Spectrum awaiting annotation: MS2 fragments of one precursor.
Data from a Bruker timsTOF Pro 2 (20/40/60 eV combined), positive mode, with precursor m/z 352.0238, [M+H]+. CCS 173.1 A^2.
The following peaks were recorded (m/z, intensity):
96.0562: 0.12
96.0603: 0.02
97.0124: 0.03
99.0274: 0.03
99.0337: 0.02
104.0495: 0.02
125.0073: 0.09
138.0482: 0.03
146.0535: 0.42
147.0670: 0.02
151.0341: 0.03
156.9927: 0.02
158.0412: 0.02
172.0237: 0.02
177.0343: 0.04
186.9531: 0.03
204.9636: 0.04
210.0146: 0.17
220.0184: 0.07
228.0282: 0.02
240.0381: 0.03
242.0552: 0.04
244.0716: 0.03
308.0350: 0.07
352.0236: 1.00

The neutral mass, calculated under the [M+H]+ assumption, is 352.0238 - 1.0073 = 351.0165 Da.
Candidates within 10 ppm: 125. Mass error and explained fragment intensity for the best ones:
C12H15FNO4PS2 +0.3 ppm, 97%
C10H9F3N5O2PS -0.4 ppm, 100%
C9H11ClF4N3O3P +0.7 ppm, 98%
C11H11F2N3O4S2 +1.8 ppm, 100%
C10H10FN3O8S -2.1 ppm, 100%
Fragment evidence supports C11H11F2N3O4S2 and C10H10FN3O8S equally; accepted formula C11H11F2N3O4S2 at +1.8 ppm with RDBE 7.
Candidate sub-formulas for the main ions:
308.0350 C10H12F2N3O2S2+, loss of carbon dioxide (CO2)
210.0146 C5H6F2N3O2S+, loss of C6H6O2S
204.9636 C6H5O4S2+, loss of C5H7F2N3
146.0535 C5H6F2N3+, loss of C6H6O4S2
Portions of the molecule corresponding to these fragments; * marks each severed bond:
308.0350 *c1cc(S(=O)(=O)Nc2ccn(CC(F)F)n2)c(C)s1
210.0146 *S(=O)(=O)Nc1ccn(CC(F)F)n1
204.9636 *S(=O)(=O)c1cc(C(=O)O)sc1C
146.0535 *Nc1ccn(CC(F)F)n1
Verdict: 4-{[1-(2,2-difluoroethyl)-1H-pyrazol-3-yl]sulfamoyl}-5-methylthiophene-2-carboxylic acid, formula C11H11F2N3O4S2, SMILES Cc1sc(C(=O)O)cc1S(=O)(=O)Nc1ccn(CC(F)F)n1.
